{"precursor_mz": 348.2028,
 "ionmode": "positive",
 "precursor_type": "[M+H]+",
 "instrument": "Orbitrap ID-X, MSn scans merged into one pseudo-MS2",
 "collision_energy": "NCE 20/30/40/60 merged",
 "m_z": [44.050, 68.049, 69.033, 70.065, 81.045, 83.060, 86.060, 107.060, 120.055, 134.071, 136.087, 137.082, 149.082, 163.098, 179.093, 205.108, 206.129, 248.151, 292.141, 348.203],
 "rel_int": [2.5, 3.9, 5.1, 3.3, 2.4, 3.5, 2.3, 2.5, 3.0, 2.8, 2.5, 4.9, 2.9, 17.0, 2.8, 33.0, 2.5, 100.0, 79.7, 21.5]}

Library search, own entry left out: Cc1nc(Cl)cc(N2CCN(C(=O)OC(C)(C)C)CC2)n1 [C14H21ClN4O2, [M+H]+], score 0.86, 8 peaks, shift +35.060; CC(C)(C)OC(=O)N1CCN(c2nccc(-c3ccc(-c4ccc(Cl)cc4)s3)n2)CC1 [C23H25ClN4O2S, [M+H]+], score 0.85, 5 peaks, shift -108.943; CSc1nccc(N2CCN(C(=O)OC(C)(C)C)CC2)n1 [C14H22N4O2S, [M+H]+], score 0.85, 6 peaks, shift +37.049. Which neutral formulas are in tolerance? C17H25N5O3 (-0.6 ppm), C17H33NO2S2 (+0.7 ppm), C11H26N9O2P (+2.3 ppm), C16H29NO7 (+3.2 ppm); 13 CHNOPSFCl formulas within 5 ppm. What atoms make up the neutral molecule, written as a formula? C17H25N5O3. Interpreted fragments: 292.141 C13H18N5O3+; 248.151 C12H18N5O+; 205.108 C10H13N4O+. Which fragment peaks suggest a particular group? 70.065 = pyrrolinium (proline/pyrrolidine immonium). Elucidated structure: CC(C)(C)OC(=O)N1CCN(c2cncc(N3CCCC3=O)n2)CC1.
